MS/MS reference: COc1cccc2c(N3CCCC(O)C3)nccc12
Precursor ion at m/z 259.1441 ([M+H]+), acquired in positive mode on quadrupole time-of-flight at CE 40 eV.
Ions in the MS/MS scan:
strong (>30%): 198.0790 [C12H10N2O+] 213.1027 [C13H13N2O+]
medium (5-30%): 130.0653 [C9H8N+] 187.0871 [C11H11N2O+] 209.1076 [C14H13N2+] 210.1152 [C14H14N2+] 226.1103 [C14H14N2O+] 241.1338 [C15H17N2O+]
CCS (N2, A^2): 157.3
